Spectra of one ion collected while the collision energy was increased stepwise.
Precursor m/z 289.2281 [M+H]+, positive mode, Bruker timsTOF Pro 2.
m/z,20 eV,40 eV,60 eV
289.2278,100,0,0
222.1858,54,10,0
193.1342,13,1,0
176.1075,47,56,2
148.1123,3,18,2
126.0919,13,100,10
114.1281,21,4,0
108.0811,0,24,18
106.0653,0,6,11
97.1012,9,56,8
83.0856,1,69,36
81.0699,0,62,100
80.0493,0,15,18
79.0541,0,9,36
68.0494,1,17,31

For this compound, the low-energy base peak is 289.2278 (C18H29N2O+) and the high-energy base peak is 81.0699 (C6H9+).
1. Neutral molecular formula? C18H28N2O
2. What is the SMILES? CC1CCCCC1NC(=O)C1CCC(n2cccc2)CC1
